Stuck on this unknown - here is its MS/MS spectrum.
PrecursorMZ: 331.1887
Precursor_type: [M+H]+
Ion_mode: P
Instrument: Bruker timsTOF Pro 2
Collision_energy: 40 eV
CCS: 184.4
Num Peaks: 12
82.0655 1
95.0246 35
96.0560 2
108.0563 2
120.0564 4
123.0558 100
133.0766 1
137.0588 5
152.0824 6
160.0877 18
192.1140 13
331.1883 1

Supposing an [M+H]+ ion, M works out to 331.1887 - 1.0073 = 330.1814 Da.
36 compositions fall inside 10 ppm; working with C16H22N6O2 (+3.0 ppm; RDBE 9).
Given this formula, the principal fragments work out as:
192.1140 C10H14N3O+, loss of C6H9N3O
160.0877 C9H10N3+, loss of C7H13N3O2
152.0824 C7H10N3O+, loss of C9H13N3O
123.0558 C6H7N2O+, loss of C10H16N4O
120.0564 C6H6N3+, loss of C10H17N3O2
95.0246 C4H3N2O+, loss of C12H20N4O
Bond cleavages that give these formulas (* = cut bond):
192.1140 *CC1CC(OC)CN1c1ccncn1
160.0877 *CC1CC(*)CN1c1ccncn1
152.0824 *CNC(=O)c1cnn(CC)c1
123.0558 *C(=O)c1cnn(CC)c1
Compound: CCn1cc(C(=O)NCC2CC(OC)CN2c2ccncn2)cn1; Formula: C16H22N6O2
